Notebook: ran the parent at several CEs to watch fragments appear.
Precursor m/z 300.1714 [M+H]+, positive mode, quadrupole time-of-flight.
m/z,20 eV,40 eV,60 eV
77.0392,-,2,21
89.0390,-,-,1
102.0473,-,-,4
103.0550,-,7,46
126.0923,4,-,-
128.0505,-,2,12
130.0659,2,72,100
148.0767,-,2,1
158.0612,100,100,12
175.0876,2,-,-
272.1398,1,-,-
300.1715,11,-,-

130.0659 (C9H8N+) becomes the base peak at high energy, while 158.0612 (C10H8NO+) holds that role at low energy.
Q: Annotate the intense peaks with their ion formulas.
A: 158.0612 C10H8NO+; 130.0659 C9H8N+; 128.0505 C9H6N+; 77.0392 C6H5+
Q: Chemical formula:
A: C17H21N3O2
Q: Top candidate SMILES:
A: Cn1ccc2c(C(=O)N3CC(NC4CCOC4)C3)cccc21
